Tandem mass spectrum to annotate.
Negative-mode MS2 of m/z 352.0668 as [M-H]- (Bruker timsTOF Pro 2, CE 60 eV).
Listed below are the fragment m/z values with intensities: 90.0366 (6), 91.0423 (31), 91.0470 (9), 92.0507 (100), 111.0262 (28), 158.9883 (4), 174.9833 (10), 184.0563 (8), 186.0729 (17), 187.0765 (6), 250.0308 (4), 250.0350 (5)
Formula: C16H16FNO5S
Groups: carboxylic acid; alcohol; aniline nitrogen; sulfonamide; benzene ring; aryl fluoride
Smiles: CC(O)CN(c1ccccc1)S(=O)(=O)c1ccc(F)c(C(=O)O)c1
